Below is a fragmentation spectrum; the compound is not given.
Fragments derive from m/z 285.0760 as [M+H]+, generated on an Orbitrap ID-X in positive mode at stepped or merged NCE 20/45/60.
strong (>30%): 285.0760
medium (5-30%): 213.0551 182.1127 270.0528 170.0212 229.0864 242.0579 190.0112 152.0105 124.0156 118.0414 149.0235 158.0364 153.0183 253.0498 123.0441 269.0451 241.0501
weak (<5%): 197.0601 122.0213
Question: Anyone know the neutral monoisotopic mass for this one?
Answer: 284.0685
Question: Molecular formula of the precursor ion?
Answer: C16H13O5+
Question: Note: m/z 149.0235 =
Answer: C8H5O3+
Question: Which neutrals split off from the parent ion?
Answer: CH3 (a methyl radical) to 270.0528
Question: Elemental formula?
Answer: C16H12O5
Question: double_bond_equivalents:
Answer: 11
Question: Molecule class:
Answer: O-methylated isoflavonoids
Question: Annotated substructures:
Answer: phenol, methoxy, benzene ring
Question: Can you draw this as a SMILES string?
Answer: c1cc(-c2coc3cc(O)cc(O)c3c2=O)ccc1OC
Question: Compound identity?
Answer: biochanin A
